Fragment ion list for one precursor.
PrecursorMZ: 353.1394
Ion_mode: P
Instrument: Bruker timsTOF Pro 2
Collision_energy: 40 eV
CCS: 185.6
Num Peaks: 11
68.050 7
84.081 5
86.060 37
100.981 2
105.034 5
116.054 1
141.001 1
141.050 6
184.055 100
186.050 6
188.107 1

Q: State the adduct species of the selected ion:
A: [M+H]+
Q: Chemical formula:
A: C14H20N6O3S
Q: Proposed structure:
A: CCCCc1nnc(NC(=O)N2CC(O)CC2c2nc(C)no2)s1
